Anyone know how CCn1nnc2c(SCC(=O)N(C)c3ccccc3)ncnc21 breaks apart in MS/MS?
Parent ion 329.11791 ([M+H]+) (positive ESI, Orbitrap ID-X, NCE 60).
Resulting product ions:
{"mzs": [94.03978, 95.99004, 111.00095, 123.00097, 138.01189, 138.99587, 166.00691, 194.04942], "intensities": [21, 13, 32, 10, 100, 63, 45, 16], "assignment": ["", "", "", "", "", "", "", "C7H8N5S+"]}
